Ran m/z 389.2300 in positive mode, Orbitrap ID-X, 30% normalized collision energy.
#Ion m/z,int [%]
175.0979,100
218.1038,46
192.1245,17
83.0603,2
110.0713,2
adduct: [M+H]+
formula: C19H28N6O3
smiles: CC(NC(=O)NC(c1nccn1C)c1nccn1C)C1CC(C(=O)O)C1(C)C
